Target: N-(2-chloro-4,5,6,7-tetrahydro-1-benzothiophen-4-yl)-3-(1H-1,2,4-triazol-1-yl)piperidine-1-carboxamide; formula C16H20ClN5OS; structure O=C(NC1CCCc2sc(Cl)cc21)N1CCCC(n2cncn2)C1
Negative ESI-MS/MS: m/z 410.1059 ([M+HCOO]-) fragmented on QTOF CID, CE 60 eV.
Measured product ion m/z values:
68.026 100 C2H2N3-
93.987 3 C5H2S-
107.038 2
121.000 3 C6H3NS-
121.012 11 C7H5S-
121.041 3
124.086 3 C6H10N3-
133.010 4 C8H5S-
148.022 72 C8H6NS-
CCS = 194.3
